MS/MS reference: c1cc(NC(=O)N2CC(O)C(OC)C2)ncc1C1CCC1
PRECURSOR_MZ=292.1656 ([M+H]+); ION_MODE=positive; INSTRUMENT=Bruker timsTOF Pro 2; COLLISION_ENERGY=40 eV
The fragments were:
<pre>
147.0558 999
175.0872 528
118.0865 205
68.0496 140
104.0496 87
86.0602 79
100.0394 60
</pre>
